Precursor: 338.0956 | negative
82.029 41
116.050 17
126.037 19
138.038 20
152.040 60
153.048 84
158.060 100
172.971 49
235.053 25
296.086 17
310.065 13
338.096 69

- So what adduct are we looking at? [M-H]-
- Candidate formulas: C10H21N5O4S2 (-1.8 ppm), C18H17N3O2S (-3.7 ppm), C12H16F3N3O5 (-3.9 ppm); 36 CHNOPSFCl formulas within 5 ppm
- Which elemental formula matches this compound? C18H17N3O2S
- What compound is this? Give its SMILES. Cc1onc(-c2ccccc2)c1C(=O)Nc1nc2c(s1)CCCC2
- MS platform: Orbitrap ID-X
- CE: 45% (normalized)
